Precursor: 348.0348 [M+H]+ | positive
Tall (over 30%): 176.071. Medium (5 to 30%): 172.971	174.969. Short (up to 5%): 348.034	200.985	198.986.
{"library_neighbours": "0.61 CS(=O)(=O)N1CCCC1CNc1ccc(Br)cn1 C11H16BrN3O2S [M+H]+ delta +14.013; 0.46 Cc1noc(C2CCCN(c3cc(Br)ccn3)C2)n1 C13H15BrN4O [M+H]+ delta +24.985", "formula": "C15H14BrN3O2", "smiles": "CC(Nc1ccc(Br)cn1)c1ccc2c(c1)NC(=O)CO2", "instrument": "Bruker timsTOF Pro 2", "collision_energy": "20 eV", "ccs": "174.3"}
